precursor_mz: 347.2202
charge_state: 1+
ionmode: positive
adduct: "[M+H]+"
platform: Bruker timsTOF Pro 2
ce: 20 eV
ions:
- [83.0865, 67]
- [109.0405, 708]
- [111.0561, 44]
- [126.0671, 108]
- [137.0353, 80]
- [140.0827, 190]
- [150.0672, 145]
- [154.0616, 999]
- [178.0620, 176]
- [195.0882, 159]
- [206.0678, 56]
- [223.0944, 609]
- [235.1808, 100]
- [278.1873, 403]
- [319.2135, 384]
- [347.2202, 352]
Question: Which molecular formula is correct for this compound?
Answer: C17H26N6O2
Question: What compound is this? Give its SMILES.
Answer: Cc1nnc(Cn2nnc(C(=O)NCC3(CC(C)C)CCC3)c2C)o1
